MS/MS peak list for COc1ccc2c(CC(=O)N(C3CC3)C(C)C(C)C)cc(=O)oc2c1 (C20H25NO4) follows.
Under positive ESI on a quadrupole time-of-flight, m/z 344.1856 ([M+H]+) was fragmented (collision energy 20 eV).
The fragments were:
344.1863 (999, C20H26NO4+), 274.1077 (787, C15H16NO4+), 71.0859 (532, C5H11+), 128.1443 (448, C8H18N+), 217.0503 (407, C12H9O4+), 154.1236 (153, C9H16NO+), 191.0707 (151, C11H11O3+), 189.0550 (31, C11H9O3+)
Collision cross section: 186.1
